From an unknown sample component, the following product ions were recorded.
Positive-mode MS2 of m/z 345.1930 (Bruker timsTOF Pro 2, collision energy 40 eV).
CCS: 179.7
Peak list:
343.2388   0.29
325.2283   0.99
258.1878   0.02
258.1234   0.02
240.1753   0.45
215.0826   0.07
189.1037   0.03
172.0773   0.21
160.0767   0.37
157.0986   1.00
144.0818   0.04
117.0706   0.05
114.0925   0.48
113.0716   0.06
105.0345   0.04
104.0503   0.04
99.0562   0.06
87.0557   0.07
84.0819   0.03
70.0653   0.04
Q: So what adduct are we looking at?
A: [M+H]+
Q: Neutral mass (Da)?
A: 344.1848
Q: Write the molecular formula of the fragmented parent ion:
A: C18H25N4O3+
Q: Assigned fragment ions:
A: 215.0826 C12H11N2O2+, 172.0773 C11H10NO+, 160.0767 C10H10NO+, 157.0986 C7H13N2O2+, 114.0925 C6H12NO+, 113.0716 C5H9N2O+, 99.0562 C4H7N2O+, 87.0557 C3H7N2O+
Q: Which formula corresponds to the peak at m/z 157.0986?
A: C7H13N2O2+
Q: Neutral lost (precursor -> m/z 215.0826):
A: C6H14N2O
Q: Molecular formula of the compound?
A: C18H24N4O3
Q: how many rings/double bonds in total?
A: 9
Q: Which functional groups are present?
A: tertiary amine, urea, benzene ring, morpholine
Q: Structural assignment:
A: O=C(NCCc1coc(-c2ccccc2)n1)NCCN1CCOCC1
